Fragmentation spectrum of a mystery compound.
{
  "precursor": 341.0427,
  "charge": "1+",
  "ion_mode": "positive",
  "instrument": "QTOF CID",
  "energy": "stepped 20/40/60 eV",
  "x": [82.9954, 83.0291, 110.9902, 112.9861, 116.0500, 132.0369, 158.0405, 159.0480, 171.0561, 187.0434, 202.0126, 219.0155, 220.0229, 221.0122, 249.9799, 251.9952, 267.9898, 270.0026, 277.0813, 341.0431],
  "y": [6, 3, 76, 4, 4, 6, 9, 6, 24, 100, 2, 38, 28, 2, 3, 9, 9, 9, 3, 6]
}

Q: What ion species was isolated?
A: [M+H]+
Q: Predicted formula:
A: C14H13FN2O3S2
Q: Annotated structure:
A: O=C(Nc1ccc(F)c(S(=O)(=O)NC2CC2)c1)c1ccsc1
